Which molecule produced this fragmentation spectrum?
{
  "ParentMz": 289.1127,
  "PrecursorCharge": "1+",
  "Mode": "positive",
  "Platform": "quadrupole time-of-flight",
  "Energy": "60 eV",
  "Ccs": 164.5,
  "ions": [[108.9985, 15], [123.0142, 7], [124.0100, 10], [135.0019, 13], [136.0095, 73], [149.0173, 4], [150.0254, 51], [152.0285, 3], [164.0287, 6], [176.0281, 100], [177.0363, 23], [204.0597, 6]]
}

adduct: [M+H]+
formula: C14H16N4OS
smiles: O=C(NC1CC1)C1CCCN1c1ncnc2ccsc12
